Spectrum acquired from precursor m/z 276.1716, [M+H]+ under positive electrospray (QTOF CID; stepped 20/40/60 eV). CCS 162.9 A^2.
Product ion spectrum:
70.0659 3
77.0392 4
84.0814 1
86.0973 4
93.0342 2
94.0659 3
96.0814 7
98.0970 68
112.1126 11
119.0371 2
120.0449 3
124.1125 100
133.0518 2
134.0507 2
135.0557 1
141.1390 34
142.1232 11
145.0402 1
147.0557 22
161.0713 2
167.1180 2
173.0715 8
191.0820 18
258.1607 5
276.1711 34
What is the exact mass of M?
275.1634
Possible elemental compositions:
C13H26NO3P (-2.6 ppm), C15H21N3O2 (+3.4 ppm), C10H22ClN7 (+6.5 ppm), C8H18FN9O (+9.0 ppm); 10 CHNOPSFCl formulas within 10 ppm
Formula:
C15H21N3O2
Peak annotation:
191.0820 C10H11N2O2+, 173.0715 C10H9N2O+, 147.0557 C8H7N2O+, 142.1232 C8H16NO+, 141.1390 C8H17N2+, 124.1125 C8H14N+, 112.1126 C7H14N+, 98.0970 C6H12N+
What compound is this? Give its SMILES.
c12ccccc1oc(NCC(O)CN1CCCCC1)n2
